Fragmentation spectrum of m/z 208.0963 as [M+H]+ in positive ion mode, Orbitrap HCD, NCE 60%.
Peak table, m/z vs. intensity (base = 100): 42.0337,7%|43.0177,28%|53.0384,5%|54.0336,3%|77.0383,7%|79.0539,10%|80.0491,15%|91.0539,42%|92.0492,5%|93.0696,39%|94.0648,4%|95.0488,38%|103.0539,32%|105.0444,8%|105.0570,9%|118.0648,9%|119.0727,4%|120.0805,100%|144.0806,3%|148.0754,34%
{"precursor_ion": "C11H14NO3+", "diagnostic_ions": "77.0383 = phenyl", "formula": "C11H13NO3", "rdbe": "6", "smiles": "CC(=O)Nc1c(C)cc(C)cc1C(=O)O"}
